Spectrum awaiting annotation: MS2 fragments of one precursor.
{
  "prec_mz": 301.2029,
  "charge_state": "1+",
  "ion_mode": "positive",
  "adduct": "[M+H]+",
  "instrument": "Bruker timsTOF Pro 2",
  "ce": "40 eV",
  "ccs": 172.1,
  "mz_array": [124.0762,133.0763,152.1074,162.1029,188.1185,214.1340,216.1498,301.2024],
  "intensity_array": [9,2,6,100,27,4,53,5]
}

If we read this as [M+H]+, the neutral should be 301.2029 - 1.0073 = 300.1956 Da.
11 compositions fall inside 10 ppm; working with C17H24N4O (+2.0 ppm; RDBE 8).
Proposed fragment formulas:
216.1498 C13H18N3+, loss of C4H7NO
214.1340 C13H16N3+, loss of C4H9NO
188.1185 C11H14N3+, loss of C6H11NO
162.1029 C9H12N3+, loss of C8H13NO
152.1074 C9H14NO+, loss of C8H11N3
124.0762 C7H10NO+, loss of C10H15N3
Result: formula C17H24N4O, SMILES C1CCN(C2CCN(c3ncc4c(n3)CCCC4)CC2)C1=O
